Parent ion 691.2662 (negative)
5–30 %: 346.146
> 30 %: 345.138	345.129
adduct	[2M-H]-
formula	C18H22N2O3S
instrument	Bruker timsTOF Pro 2
collision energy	20 eV
ccs	249.8
